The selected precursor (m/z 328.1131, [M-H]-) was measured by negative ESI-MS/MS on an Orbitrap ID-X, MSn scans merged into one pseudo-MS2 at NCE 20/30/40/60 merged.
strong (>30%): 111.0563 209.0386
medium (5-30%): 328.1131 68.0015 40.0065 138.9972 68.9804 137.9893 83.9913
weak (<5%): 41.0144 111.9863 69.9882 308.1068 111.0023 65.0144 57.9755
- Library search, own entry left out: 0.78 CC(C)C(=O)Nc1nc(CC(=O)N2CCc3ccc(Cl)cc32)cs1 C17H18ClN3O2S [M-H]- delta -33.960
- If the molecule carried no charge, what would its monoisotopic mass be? 329.1209
- Which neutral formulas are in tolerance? C14H20FN3O3S (-1.7 ppm), C14H17F6NO (-3.2 ppm), C14H23ClF3NS (+3.6 ppm); 24 CHNOPSFCl formulas within 5 ppm
- Composition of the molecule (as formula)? C14H20FN3O3S
- Which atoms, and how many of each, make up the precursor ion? C14H19FN3O3S-
- Fragment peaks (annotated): 209.0386 C9H9N2O2S-; 138.9972 C5H3N2OS-; 137.9893 C5H2N2OS-; 83.9913 C3H2NS-; 68.9804 C3HS-
- Groups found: amide; alcohol; pyrrolidine; thiazole
- Canonical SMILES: CC(C)C(=O)Nc1nc(CC(=O)N2CC(F)CC2CO)cs1
